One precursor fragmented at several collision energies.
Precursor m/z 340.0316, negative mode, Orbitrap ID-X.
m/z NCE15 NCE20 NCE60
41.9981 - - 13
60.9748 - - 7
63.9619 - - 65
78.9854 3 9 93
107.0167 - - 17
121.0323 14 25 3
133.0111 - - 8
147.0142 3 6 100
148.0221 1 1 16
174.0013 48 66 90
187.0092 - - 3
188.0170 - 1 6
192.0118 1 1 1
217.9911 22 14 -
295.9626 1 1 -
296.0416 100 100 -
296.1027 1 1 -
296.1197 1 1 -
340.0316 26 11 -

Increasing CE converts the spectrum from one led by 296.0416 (C13H14NO3S2-) to one led by 147.0142 (C8H5NS-).
Adduct	[M-H]-
Fragments	296.0416 C13H14NO3S2-, 217.9911 C10H4NO3S-, 174.0013 C9H4NOS-, 148.0221 C8H6NS-, 147.0142 C8H5NS-, 121.0323 C4H9O2S-, 107.0167 C3H7O2S-, 78.9854 CH3O2S-
Formula	C14H15NO5S2
Smiles	CC(C)S(=O)(=O)CC(=O)Nc1ccc2sc(C(=O)O)cc2c1
